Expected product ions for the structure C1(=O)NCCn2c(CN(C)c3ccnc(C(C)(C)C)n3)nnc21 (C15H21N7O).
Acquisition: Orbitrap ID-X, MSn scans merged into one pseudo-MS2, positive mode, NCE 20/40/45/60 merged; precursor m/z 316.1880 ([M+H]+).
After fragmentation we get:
strong (>30%): 178.134 205.145 316.188
medium (5-30%): 54.034 57.070 68.049 150.103 151.062 166.134 175.098 189.114 190.121
weak (<5%): 56.049 81.045 82.053 83.060 95.060 122.071 163.110 204.137
